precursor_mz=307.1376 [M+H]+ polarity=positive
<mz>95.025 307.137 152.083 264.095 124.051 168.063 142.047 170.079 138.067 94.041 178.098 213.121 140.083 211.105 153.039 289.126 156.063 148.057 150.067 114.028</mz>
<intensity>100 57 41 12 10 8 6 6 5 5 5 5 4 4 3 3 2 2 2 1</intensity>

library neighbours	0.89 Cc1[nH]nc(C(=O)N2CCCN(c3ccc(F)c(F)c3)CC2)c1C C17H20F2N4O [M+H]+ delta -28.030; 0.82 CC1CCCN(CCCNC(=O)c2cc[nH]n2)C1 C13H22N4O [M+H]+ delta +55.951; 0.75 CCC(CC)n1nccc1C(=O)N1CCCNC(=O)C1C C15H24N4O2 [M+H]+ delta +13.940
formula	C15H16F2N4O
fragments	264.095 C13H12F2N3O+, 170.079 C9H10F2N+, 168.063 C9H8F2N+, 152.083 C7H10N3O+, 142.047 C7H6F2N+, 138.067 C6H8N3O+, 124.051 C5H6N3O+, 95.025 C4H3N2O+
smiles	O=C(c1cc[nH]n1)N1CCCN(c2ccc(F)c(F)c2)CC1
name	1-(3,4-difluorophenyl)-4-(1H-pyrazole-3-carbonyl)-1,4-diazepane
instrument	Bruker timsTOF Pro 2
collision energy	stepped 20/40/60 eV
ccs	165.2
